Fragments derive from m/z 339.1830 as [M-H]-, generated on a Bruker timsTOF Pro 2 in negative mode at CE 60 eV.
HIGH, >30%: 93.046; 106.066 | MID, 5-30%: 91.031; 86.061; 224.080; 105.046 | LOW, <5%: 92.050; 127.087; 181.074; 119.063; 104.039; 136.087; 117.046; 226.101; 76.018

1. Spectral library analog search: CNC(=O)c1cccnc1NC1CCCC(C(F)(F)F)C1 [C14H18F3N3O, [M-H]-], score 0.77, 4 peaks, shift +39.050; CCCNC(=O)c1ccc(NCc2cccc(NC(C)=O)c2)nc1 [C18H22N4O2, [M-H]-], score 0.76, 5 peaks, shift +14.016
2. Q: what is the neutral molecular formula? C19H24N4O2
3. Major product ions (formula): 224.080 C13H10N3O-; 106.066 C7H8N-; 93.046 C5H5N2-; 91.031 C5H3N2-; 86.061 C4H8NO-
4. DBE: 10
5. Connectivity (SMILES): Cc1ccc(NC(=O)c2ccc(NCCNC(=O)C(C)C)nc2)cc1
6. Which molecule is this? N-(4-methylphenyl)-6-{[2-(2-methylpropanamido)ethyl]amino}pyridine-3-carboxamide
